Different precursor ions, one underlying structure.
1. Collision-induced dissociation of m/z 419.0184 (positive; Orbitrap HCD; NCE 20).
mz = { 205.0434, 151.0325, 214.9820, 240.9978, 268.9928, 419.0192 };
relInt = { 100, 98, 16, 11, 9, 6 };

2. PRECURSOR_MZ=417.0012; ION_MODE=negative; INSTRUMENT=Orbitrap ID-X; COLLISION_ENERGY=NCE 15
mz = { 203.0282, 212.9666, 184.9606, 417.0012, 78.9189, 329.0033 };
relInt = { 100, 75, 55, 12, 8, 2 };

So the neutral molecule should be 418.0111 from 419.0184 as [M+H]+, 418.0085 from 417.0012 as [M-H]-.
{"formula": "C17H15BrN4O2S", "fragments": "from the [M+H]+ precursor, 268.9928 C10H10BrN2O2+, 240.9978 C9H10BrN2O+, 214.9820 C7H8BrN2O+, 205.0434 C10H9N2OS+, 151.0325 C7H7N2S+", "class": "Benzimidazoles", "name": "KH7", "smiles": "CC(Sc1nc2ccccc2[nH]1)C(=O)NN=Cc1cc(Br)ccc1O"}
